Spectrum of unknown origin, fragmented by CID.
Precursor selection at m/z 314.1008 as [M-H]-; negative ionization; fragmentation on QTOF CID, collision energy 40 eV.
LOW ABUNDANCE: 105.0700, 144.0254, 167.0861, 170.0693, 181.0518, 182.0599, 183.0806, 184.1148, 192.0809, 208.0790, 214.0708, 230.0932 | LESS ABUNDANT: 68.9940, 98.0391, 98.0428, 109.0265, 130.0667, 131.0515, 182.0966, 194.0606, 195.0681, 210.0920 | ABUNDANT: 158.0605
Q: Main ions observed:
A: 210.0920 C14H12NO-, 158.0605 C10H8NO-, 109.0265 C4H4F3-
Q: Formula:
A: C15H16F3NO3
Q: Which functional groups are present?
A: carboxylic acid; amide; benzene ring; pyrrolidine; trifluoromethyl
Q: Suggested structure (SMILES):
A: CCc1ccccc1C(=O)N1CCC(C(=O)O)(C(F)(F)F)C1
